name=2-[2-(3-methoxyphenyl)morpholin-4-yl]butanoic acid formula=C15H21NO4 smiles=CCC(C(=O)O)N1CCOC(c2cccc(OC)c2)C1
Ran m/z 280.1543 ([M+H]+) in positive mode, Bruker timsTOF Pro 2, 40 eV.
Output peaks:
m/z 84.0813(5) [C5H10N+] / 102.0918(4) [C5H12NO+] / 105.0704(4) [C8H9+] / 121.0654(6) [C8H9O+] / 122.0728(5) [C8H10O+] / 130.0657(7) [C9H8N+] / 131.0733(22) [C9H9N+] / 135.0809(9) [C9H11O+] / 145.0652(5) [C10H9O+] / 147.0686(16) [C9H9NO+] / 149.0842(6) [C9H11NO+] / 160.0767(11) [C10H10NO+] / 162.0918(100) [C10H12NO+] / 190.1230(5) [C12H16NO+] / 193.1102(7) [C11H15NO2+]
